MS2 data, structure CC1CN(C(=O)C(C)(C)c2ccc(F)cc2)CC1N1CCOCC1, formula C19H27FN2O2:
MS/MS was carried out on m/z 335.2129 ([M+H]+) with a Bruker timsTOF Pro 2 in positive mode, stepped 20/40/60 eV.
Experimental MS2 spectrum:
strong (>30%): 109.045 [C7H6F+] 137.076 [C9H10F+] 335.214 [C19H28FN2O2+]
medium (5-30%): 84.080 [C5H10N+] 248.144 [C15H19FNO+] 293.166 [C16H22FN2O2+]
weak (<5%): 83.029 97.045 [C6H6F+] 154.123 [C9H16NO+] 171.149 [C9H19N2O+]
Ion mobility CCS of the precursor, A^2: 175.1
